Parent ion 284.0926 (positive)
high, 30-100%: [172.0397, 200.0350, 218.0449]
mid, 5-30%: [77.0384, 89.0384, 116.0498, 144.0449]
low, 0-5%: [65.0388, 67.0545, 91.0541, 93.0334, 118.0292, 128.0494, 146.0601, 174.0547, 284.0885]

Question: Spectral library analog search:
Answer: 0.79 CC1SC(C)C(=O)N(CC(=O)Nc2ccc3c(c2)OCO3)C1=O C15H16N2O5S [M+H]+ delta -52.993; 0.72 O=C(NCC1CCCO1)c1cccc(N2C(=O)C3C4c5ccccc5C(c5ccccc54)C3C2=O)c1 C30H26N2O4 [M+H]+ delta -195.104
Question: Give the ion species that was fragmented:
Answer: [M+H]+
Question: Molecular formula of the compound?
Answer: C16H13NO4
Question: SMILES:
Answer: c1cc(C(=O)O)cc(N2C(=O)C3C4C=CC(C4)C3C2=O)c1
Question: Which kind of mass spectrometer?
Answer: Bruker timsTOF Pro 2
Question: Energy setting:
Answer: 20/40/60 eV combined
Question: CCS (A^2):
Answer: 163.3
